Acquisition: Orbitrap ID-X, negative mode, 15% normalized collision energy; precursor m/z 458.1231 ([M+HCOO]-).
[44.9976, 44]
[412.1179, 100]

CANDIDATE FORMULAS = C18H16FN7O4 (+0.3 ppm), C20H20ClN5O3 (-1.4 ppm), C17H26ClF2NO4S (+2.4 ppm); 87 CHNOPSFCl formulas within 5 ppm
FORMULA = C20H20ClN5O3
PRECURSOR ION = C21H21ClN5O5-
SMILES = O=C(NCc1ccc2c(c1)OCO2)C1CCCN(c2nnc3c(Cl)cccn23)C1
NAME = N-[(2H-1,3-BENZODIOXOL-5-YL)METHYL]-1-{8-CHLORO-[1,2,4]TRIAZOLO[4,3-A]PYRIDIN-3-YL}PIPERIDINE-3-CARBOXAMIDE
